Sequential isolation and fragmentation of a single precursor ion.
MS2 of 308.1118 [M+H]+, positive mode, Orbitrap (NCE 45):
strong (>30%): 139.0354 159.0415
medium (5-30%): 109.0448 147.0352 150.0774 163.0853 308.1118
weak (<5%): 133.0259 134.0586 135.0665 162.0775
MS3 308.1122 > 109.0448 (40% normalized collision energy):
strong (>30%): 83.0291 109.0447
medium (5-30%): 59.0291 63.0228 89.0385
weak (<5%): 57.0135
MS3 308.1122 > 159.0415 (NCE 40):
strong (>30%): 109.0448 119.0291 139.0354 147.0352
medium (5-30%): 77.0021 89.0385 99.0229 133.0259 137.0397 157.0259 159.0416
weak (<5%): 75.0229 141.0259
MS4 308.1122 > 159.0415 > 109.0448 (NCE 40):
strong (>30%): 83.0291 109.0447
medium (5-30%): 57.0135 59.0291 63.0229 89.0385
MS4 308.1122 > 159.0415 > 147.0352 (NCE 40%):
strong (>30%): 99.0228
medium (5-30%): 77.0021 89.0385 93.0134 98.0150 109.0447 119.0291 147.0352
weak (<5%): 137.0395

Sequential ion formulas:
C14H13F3N5+ -(C7H7F2N5)-> C7H6F+
C14H13F3N5+ -(C6H7N5)-> C8H6F3+ -(CF2)-> C7H6F+
1. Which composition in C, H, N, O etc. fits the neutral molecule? C14H12F3N5
2. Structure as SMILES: Cn1ncc2c(NCCc3ccc(F)c(F)c3F)ncnc21
3. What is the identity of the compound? 1-methyl-N-[2-(2,3,4-trifluorophenyl)ethyl]-1H-pyrazolo[3,4-d]pyrimidin-4-amine
